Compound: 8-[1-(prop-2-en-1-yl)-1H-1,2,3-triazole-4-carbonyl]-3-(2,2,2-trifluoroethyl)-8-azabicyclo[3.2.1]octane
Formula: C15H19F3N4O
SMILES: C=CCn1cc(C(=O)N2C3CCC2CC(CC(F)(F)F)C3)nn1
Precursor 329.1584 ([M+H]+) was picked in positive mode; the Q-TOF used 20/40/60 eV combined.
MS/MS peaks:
strong (>30%): 301.1530 177.0890 [C9H12F3+] 329.1588 [C15H20F3N4O+] 108.0448 [C6H6NO+] 110.0604 [C6H8NO+] 80.0495 [C5H6N+] 232.1311
medium (5-30%): 273.1580 109.0458 206.1155 194.1156 [C9H15F3N+] 149.0584 [C7H8F3+] 93.0703 [C7H9+] 91.0546 [C7H7+] 82.0651 [C5H8N+] 129.0517
